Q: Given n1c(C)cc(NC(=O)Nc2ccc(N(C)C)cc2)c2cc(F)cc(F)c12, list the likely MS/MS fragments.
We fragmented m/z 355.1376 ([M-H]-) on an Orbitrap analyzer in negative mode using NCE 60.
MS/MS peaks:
153.0266/11, 173.0519/6, 193.0579/100
